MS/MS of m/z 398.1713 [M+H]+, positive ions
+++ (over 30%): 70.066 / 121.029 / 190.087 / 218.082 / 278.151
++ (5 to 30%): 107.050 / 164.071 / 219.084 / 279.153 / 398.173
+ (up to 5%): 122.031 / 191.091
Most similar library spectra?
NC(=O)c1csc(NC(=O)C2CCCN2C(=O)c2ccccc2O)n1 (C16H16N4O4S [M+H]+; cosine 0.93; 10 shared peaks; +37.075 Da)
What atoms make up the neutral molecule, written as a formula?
C21H23N3O5
Label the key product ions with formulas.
218.082 C12H12NO3+, 190.087 C11H12NO2+, 70.066 C4H8N+
Do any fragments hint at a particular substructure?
70.066 = pyrrolinium (proline/pyrrolidine immonium)
What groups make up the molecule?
amide, phenol, benzene ring, pyrrolidine
Assigned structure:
NC(=O)COc1cccc(CNC(=O)C2CCCN2C(=O)c2ccccc2O)c1
Instrument:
Bruker timsTOF Pro 2
CE:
20/40/60 eV combined
Collision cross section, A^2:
253.4
